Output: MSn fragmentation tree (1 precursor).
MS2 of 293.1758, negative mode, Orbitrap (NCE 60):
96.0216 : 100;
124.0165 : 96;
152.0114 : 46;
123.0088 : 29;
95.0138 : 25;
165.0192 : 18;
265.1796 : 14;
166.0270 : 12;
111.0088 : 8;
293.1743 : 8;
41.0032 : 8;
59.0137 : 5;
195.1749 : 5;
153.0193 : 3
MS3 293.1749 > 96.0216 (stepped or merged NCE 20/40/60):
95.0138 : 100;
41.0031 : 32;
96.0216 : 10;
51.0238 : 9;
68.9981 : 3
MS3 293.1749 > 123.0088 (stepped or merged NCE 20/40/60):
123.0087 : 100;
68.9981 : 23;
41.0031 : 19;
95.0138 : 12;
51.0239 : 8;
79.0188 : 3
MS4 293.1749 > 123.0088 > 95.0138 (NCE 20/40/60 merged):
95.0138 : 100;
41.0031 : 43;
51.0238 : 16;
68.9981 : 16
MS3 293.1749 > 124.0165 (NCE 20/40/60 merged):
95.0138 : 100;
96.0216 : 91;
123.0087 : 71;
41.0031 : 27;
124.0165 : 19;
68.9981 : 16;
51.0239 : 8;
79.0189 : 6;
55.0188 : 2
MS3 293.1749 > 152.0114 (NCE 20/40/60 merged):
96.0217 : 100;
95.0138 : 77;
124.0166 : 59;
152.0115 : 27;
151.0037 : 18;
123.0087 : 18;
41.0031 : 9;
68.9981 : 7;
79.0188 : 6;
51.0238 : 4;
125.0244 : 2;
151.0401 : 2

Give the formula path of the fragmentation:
C17H25O4- -(C12H21O2)-> C5H4O2-
C17H25O4- -(C11H22O)-> C6H3O3- -(CO)-> C5H3O2-
C17H25O4- -(C11H21O)-> C6H4O3-
C17H25O4- -(C10H21)-> C7H4O4-
{"adduct": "[M-H]-", "formula": "C17H26O4", "class": "Organic oxygen compounds > Organooxygen compounds > Carbonyl compounds", "name": "Embelin", "smiles": "CCCCCCCCCCCC1=C(O)C(=O)C=C(O)C1=O", "reported_from": "Embelia ribes, Ardisia paniculata, Myrsine umbellata, Myrsine melanophloeos, among others"}
